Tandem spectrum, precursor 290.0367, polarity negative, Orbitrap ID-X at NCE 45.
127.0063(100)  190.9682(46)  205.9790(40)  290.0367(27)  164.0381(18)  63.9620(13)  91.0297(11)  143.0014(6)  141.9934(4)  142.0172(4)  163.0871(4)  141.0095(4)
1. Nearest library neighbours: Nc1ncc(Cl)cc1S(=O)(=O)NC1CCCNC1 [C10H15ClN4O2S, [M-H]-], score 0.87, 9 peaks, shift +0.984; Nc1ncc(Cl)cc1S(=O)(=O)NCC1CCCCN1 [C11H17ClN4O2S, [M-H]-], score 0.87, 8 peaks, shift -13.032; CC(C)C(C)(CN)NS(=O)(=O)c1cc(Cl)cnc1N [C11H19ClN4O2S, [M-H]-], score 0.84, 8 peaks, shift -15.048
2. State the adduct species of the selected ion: [M-H]-
3. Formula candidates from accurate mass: C10H14ClN3O3S (-1.6 ppm), C7H12ClF2N3O5 (+2.1 ppm), C9H11F5NO2P (-2.7 ppm), C11H15ClNO4P (+4.3 ppm); 27 CHNOPSFCl formulas within 5 ppm
4. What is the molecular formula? C10H14ClN3O3S
5. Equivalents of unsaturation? 5
6. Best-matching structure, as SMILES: CC1(NS(=O)(=O)c2cc(Cl)cnc2N)CCOC1
